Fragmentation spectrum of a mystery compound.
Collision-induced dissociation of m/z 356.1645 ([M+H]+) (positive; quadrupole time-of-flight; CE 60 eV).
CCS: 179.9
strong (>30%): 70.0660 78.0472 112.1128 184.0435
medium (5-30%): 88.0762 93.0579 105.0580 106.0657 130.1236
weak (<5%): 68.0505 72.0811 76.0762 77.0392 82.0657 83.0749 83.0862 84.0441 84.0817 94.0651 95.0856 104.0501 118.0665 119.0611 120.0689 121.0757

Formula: C16H25N3O4S
Smiles: CCC1CN(C(=O)NCc2cccc(NS(C)(=O)=O)c2)CC(C)O1
